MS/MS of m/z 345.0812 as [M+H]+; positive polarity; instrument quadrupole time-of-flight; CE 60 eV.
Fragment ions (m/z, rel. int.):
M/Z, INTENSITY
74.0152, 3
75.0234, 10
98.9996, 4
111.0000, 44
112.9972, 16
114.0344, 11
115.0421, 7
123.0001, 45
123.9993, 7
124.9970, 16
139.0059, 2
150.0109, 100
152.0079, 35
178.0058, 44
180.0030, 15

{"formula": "C18H14ClFN2O2", "smiles": "c1c(C)ccc(F)c1NC(=O)c1c(-c2ccccc2Cl)noc1C"}
